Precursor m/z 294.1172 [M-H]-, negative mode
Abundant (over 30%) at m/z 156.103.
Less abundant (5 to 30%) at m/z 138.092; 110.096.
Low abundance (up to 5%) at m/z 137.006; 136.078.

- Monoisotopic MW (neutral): 295.1242
- Provide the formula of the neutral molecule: C15H21NO3S
- Which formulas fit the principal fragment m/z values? 156.103 C8H14NO2-, 138.092 C8H12NO-, 110.096 C7H12N-
- Proposed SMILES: Cc1ccc(CC(=O)N2CCCCC2CCC(=O)O)s1
- MS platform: Bruker timsTOF Pro 2
- Energy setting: 40 eV
- CCS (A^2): 181.9
